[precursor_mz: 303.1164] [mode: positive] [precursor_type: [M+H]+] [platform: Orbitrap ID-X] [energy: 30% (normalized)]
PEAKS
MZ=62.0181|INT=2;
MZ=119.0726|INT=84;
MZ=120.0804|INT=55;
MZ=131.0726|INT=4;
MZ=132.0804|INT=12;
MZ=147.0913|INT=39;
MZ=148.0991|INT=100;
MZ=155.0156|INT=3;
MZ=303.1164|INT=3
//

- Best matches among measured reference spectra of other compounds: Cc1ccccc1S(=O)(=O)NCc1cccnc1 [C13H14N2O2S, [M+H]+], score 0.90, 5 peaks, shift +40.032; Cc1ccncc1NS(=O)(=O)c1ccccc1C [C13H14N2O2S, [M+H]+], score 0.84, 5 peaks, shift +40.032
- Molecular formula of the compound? C16H18N2O2S
- Which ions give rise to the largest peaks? 148.0991 C9H12N2+, 147.0913 C9H11N2+, 132.0804 C9H10N+, 120.0804 C8H10N+, 119.0726 C8H9N+
